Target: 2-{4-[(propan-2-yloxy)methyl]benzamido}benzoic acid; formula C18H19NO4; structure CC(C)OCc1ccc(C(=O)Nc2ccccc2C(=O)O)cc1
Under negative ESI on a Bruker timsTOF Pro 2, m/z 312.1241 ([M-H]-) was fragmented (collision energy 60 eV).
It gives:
**LARGE [>30%]** 90.0475; 207.0703; 209.0847
**MEDIUM [5-30%]** 118.0296; 89.0398; 107.0506; 180.0759
**SMALL [<5%]** 194.0642; 194.0581
CCS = 183.2
